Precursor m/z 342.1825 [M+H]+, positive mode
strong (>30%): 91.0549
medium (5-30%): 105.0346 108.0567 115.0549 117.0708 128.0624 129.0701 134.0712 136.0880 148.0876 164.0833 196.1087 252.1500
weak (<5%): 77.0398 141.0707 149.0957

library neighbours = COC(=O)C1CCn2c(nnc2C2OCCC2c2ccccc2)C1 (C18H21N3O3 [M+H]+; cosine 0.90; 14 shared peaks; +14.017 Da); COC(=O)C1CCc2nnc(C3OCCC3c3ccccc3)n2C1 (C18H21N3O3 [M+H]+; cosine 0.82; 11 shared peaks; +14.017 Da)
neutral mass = 341.1739
formula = C19H23N3O3
fragments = 252.1500 C16H18N3+; 148.0876 C8H10N3+; 136.0880 C7H10N3+; 129.0701 C10H9+; 128.0624 C10H8+; 117.0708 C9H9+; 115.0549 C9H7+; 91.0549 C7H7+
groups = ester; methoxy; benzene ring
smiles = COC(=O)C1CCc2nnc(C3OCCC3c3ccccc3)n2CC1
name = methyl 3-[(2S,3S)-3-phenyloxolan-2-yl]-5H,6H,7H,8H,9H-[1,2,4]triazolo[4,3-a]azepine-7-carboxylate
instrument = Bruker timsTOF Pro 2
collision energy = 60 eV
ccs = 176.2
